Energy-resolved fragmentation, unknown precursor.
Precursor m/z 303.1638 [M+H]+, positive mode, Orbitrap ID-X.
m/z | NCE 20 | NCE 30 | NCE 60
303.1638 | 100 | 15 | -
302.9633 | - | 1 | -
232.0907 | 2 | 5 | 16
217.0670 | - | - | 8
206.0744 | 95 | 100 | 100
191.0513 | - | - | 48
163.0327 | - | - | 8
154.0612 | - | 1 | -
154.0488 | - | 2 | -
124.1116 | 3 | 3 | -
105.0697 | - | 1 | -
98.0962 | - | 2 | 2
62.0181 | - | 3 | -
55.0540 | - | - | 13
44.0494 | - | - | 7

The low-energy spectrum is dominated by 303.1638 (C16H23N4S+), the high-energy spectrum by 206.0744 (C10H12N3S+).
- Annotate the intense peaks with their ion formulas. 232.0907 C12H14N3S+, 206.0744 C10H12N3S+, 191.0513 C9H9N3S+, 55.0540 C4H7+
- What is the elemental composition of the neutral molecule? C16H22N4S
- Can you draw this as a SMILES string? CCc1cc2c(N3CCN(C4CCC4)CC3)ncnc2s1
